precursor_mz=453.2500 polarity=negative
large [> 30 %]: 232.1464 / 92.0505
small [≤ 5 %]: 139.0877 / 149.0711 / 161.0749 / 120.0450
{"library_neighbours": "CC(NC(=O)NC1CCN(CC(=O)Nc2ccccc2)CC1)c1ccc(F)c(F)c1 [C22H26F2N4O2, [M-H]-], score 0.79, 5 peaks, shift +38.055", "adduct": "[M+HCOO]-", "candidate_formulas": "C24H32N4O2 (-1.8 ppm), C18H37ClN4O4 (+3.6 ppm), C19H35F3N4S (-4.1 ppm), C22H37N2O3P (-5.8 ppm); 43 CHNOPSFCl formulas within 10 ppm", "formula": "C24H32N4O2", "precursor_ion": "C25H33N4O4-", "smiles": "c1cccc(NC(=O)CN2CCC(NC(=O)NC(c3ccccc3)C(C)C)CC2)c1", "instrument": "Bruker timsTOF Pro 2", "collision_energy": "60 eV", "ccs": "217.8"}
